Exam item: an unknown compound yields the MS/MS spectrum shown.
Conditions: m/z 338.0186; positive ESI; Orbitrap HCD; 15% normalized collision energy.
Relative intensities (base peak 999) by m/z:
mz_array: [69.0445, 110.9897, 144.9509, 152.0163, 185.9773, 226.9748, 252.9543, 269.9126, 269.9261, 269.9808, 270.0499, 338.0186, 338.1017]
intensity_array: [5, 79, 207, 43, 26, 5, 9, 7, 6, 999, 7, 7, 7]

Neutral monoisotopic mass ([M+H]+): 338.0186 - 1.0073 = 337.0113 Da
Tolerance 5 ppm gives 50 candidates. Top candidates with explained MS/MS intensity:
C14H12ClN3OS2 +0.9 ppm, 99%
C7H11F3N3O5PS +1.2 ppm, 99%
C13H12N3O2PS2 +1.4 ppm, 99%
C10H13FN3O3PS2 -2.0 ppm, 99%
Coverage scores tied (C14H12ClN3OS2, C13H12N3O2PS2); formula set to C14H12ClN3OS2 (+0.9 ppm, RDBE 10).
Working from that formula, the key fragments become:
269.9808 C11H9ClNOS2+, loss of C3H4N2
152.0163 C7H6NOS+, loss of C7H7ClN2S
144.9509 C5H2ClOS+, loss of C9H11N3S
110.9897 C5H3OS+, loss of C9H10ClN3S
Bond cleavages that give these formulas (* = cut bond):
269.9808 *C(CNC(=O)c1ccc(Cl)s1)c1cccs1
152.0163 *C(=O)NCC(*)c1cccs1
144.9509 *C(=O)c1ccc(Cl)s1
110.9897 *C(=O)c1ccc(*)s1
Best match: C(CNC(=O)c1ccc(Cl)s1)(c1cccs1)n1cccn1 [C14H12ClN3OS2]
